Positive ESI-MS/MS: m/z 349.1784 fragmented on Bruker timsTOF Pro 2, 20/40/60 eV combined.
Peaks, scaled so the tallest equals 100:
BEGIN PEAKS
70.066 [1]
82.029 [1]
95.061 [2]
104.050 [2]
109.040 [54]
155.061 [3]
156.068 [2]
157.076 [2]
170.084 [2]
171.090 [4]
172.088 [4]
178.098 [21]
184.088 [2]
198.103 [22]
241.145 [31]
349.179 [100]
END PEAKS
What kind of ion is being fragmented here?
[M+H]+
Mass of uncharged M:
348.1699
Ion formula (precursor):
C19H21N6O+
Based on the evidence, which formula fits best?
C19H20N6O
Predicted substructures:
amide; aniline nitrogen; benzene ring; piperazine; pyrazole; pyrimidine
Suggested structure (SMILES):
[nH]1ncc(C(=O)N2CCN(c3ccnc(-c4ccccc4)n3)CC2)c1C
